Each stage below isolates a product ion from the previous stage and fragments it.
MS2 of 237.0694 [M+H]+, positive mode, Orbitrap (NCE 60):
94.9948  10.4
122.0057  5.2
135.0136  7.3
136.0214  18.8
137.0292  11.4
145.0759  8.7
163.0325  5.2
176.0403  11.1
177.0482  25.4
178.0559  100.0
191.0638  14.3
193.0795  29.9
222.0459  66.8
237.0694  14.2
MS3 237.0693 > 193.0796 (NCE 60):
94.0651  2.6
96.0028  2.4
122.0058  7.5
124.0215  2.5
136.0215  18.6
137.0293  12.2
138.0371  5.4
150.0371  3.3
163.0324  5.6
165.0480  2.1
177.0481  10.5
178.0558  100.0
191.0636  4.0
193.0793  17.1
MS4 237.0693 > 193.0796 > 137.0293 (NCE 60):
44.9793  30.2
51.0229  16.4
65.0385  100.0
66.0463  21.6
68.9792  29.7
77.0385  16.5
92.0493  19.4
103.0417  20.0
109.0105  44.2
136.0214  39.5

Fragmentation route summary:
C11H13N2O2S+ -(CO2)-> C10H13N2S+
- What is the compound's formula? C11H12N2O2S
- Give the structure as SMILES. CCc1nc(C)c2c(C)c(C(=O)O)sc2n1
